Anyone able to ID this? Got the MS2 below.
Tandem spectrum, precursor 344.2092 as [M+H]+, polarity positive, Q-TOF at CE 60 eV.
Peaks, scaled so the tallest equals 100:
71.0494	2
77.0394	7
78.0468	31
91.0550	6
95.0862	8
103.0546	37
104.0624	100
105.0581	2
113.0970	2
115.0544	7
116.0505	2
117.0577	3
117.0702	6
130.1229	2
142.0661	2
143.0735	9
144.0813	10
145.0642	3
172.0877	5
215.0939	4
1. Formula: C18H25N5O2
2. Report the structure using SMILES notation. CC(NC(=O)NCCC1CCCCO1)c1ccc(-n2ccnn2)cc1
3. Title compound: 3-[2-(oxan-2-yl)ethyl]-1-{1-[4-(1H-1,2,3-triazol-1-yl)phenyl]ethyl}urea
